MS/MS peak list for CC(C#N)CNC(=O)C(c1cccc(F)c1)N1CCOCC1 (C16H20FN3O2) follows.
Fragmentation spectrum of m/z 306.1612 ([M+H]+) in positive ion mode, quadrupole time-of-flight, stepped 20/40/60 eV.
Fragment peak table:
| mass/charge | Relative intensity | Annotation |
| --- | --- | --- |
| 69.0345 | 2 | C4H5O+ |
| 82.0409 | 10 |  |
| 84.0565 | 93 |  |
| 110.0356 | 64 |  |
| 110.0720 | 4 |  |
| 125.0405 | 3 |  |
| 126.1031 | 2 | C6H12N3+ |
| 134.0721 | 25 |  |
| 152.0827 | 100 |  |
| 181.0668 | 17 |  |
| 246.1046 | 8 | C13H13FN3O+ |
| 264.1151 | 48 | C13H15FN3O2+ |
| 306.1622 | 48 | C16H21FN3O2+ |
Ion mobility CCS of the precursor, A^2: 167.0
